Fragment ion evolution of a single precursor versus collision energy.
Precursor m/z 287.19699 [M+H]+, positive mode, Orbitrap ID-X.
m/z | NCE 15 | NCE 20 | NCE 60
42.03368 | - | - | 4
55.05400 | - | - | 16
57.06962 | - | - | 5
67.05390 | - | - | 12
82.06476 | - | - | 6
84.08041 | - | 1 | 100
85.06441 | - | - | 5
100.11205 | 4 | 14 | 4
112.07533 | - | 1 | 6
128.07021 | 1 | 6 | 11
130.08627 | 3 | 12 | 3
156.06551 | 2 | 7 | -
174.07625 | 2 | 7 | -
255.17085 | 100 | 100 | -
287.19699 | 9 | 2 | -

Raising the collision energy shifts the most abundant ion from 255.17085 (C13H23N2O3+) to 84.08041 (C5H10N+).
{"fragments": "255.17085 C13H23N2O3+; 130.08627 C6H12NO2+; 128.07021 C6H10NO2+; 100.11205 C6H14N+; 84.08041 C5H10N+; 67.05390 C5H7+; 55.05400 C4H7+", "formula": "C14H26N2O4", "smiles": "C(=O)(NCC(CC)(CC)OC)N1CCC(C)(C(=O)O)C1"}
